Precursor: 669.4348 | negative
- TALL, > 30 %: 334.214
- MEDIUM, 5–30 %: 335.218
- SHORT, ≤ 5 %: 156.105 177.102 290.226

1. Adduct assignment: [2M-H]-
2. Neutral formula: C18H29N3O3
3. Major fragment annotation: 334.214 C18H28N3O3-, 156.105 C8H14NO2-
4. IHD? 6
5. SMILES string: Cc1nn(C)c(C)c1CC(C)C(=O)N1CCCC(CCC(=O)O)C1
6. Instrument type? Bruker timsTOF Pro 2
7. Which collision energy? 20/40/60 eV combined
8. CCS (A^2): 255.8
